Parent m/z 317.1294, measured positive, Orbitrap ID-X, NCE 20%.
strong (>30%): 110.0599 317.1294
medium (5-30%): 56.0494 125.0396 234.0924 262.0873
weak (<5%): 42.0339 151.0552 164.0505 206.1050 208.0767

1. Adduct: [M+H]+
2. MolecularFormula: C17H17FN2O3
3. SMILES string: Cc1cc(OC2CN(C(=O)COc3ccc(F)cc3)C2)ccn1
4. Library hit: 2-(4-fluorophenoxy)-1-{3-[(2-methylpyridin-4-yl)oxy]azetidin-1-yl}ethan-1-one
